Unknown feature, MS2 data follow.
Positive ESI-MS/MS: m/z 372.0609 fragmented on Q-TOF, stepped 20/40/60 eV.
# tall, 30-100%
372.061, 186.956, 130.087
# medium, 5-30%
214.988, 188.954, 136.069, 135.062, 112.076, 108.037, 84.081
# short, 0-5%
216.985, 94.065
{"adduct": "[M+H]+", "neutral_mass": "371.0532", "formula": "C16H19BrFNO3", "smiles": "CC(Cc1ccc(F)c(Br)c1)C(=O)N1CCC(C(=O)O)CC1"}
